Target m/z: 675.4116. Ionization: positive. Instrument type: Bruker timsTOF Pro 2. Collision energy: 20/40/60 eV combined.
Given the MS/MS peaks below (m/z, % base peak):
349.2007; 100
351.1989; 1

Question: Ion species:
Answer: [2M+Na]+
Question: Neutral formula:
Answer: C19H26N4O
